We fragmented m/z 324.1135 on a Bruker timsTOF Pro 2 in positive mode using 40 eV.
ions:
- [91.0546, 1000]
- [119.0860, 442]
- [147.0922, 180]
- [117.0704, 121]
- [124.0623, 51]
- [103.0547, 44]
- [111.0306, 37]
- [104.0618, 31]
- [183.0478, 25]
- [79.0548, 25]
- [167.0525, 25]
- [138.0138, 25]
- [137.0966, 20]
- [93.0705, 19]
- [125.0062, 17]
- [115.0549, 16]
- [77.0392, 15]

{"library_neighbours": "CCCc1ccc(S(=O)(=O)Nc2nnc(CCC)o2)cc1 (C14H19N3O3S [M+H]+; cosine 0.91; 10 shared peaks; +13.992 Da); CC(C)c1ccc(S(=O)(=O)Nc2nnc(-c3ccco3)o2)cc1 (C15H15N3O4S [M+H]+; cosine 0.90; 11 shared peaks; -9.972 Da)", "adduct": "[M+H]+", "neutral_mass": "323.1052", "formula": "C13H17N5O3S", "name": "N-methyl-5-(4-propylbenzenesulfonamido)-1H-1,2,3-triazole-4-carboxamide", "smiles": "c1(CCC)ccc(S(=O)(=O)Nc2[nH]nnc2C(=O)NC)cc1"}
